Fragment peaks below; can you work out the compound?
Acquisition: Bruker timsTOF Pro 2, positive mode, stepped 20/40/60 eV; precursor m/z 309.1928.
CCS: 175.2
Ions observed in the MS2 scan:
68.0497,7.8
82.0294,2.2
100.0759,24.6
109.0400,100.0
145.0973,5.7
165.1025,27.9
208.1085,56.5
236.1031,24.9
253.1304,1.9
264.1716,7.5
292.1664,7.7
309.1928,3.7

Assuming [M+H]+, what neutral mass results? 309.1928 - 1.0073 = 308.1855 Da.
Only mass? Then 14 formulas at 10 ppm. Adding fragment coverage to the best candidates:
C15H24N4O3 +2.2 ppm, 99%
C10H25ClN8O +5.0 ppm, 46%
C9H25N8O2P +5.6 ppm, 49%
Formula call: C15H24N4O3 | +2.2 ppm | RDBE 6
Annotated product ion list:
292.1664 C15H22N3O3+, loss of ammonia (H3N)
236.1031 C11H14N3O3+, loss of C4H11N
208.1085 C10H14N3O2+, loss of C5H11NO
165.1025 C9H13N2O+, loss of C6H12N2O2
109.0400 C5H5N2O+, loss of C10H20N2O2
100.0759 C5H10NO+, loss of C10H15N3O2
68.0497 C4H6N+, loss of C11H19N3O3
Match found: C15H24N4O3 / COC1CC(C(N)=O)N(C(=O)c2cn(C(C)(C)C)nc2C)C1
